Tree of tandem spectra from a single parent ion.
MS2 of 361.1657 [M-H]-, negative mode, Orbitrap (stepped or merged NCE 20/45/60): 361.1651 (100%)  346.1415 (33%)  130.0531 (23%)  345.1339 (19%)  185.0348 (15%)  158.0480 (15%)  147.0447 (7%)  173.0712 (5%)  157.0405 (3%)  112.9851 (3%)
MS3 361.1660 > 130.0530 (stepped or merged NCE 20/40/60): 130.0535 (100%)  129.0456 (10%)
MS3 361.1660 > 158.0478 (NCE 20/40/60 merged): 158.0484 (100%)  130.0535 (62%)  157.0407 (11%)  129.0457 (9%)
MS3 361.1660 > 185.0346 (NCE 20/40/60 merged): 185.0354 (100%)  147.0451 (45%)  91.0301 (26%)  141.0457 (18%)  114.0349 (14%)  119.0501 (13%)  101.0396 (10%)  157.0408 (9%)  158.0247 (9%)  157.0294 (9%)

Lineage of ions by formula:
C21H21N4O2- -(C13H15N2O2)-> C8H6N2-
C21H21N4O2- -(C12H15N2O)-> C9H6N2O-
C21H21N4O2- -(C11H16N2)-> C10H5N2O2-
{"formula": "C21H22N4O2", "class": "Organoheterocyclic compounds > Azoles > Pyrazoles", "name": "Melk-ti", "smiles": "c1(NC(=O)c2ccc(-c3cn[nH]c3)cc2OC)ccc2c(c1)CCNCC2"}
